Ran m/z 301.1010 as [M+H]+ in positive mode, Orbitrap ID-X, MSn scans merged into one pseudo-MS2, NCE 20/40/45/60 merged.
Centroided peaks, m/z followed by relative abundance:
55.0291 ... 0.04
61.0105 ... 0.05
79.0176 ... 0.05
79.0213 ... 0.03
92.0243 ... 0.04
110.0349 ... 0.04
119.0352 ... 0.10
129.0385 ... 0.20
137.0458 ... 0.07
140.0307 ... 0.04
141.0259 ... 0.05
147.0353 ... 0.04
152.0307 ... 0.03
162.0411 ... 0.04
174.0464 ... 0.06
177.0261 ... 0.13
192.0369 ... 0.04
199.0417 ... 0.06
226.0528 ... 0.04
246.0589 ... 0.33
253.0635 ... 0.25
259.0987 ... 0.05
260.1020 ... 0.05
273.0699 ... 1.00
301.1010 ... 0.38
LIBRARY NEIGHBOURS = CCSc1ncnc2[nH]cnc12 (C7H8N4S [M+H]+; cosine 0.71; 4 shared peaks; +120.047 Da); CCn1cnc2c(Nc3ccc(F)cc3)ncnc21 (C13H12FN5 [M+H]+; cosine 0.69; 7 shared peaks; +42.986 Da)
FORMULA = C14H10F2N6
PRECURSOR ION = C14H11F2N6+
FRAGMENTS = 273.0699 C12H7F2N6+, 253.0635 C12H6FN6+, 246.0589 C11H6F2N5+, 226.0528 C11H5FN5+, 129.0385 C6H5F2N+
CLASS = Organoheterocyclic compounds > Imidazopyrimidines > Purines and purine derivatives
NAME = Cruzain-IN-1
SMILES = CCn1cnc2c(Nc3cc(F)cc(F)c3)nc(C#N)nc21
